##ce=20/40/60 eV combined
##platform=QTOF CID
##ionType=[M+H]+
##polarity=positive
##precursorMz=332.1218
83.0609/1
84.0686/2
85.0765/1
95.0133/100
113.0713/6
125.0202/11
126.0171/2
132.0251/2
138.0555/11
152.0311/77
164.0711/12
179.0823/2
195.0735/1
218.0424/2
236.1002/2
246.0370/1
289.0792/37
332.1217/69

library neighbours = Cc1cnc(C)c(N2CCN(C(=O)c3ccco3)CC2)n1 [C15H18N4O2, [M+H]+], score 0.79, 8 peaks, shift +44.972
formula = C17H15F2N3O2
fragments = 289.0792 C15H11F2N2O2+, 152.0311 C8H4F2N+, 95.0133 C5H3O2+
smiles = N#Cc1cc(CN2CCN(C(=O)c3ccco3)CC2)c(F)cc1F
